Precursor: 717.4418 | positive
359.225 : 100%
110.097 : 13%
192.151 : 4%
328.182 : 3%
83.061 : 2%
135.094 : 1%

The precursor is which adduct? [2M+H]+. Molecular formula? C20H27FN4O. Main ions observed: 359.225 C20H28FN4O+, 328.182 C19H23FN3O+, 110.097 C7H12N+. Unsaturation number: 9. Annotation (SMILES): CN(CC1CCCN(C)C1c1cncn1C)C(=O)Cc1cccc(F)c1. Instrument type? Bruker timsTOF Pro 2. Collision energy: 20/40/60 eV combined. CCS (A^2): 264.5.
